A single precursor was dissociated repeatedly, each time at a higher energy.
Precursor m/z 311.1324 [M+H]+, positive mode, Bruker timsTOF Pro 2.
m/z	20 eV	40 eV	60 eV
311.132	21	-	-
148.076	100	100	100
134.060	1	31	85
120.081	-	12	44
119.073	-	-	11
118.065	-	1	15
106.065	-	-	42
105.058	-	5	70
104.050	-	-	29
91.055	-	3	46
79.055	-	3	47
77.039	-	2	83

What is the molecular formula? C14H16F2N4O2. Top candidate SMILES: CC(NC(=O)c1ccc(N(C)C)cc1)c1noc(C(F)F)n1. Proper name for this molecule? N-{1-[5-(difluoromethyl)-1,2,4-oxadiazol-3-yl]ethyl}-4-(dimethylamino)benzamide.
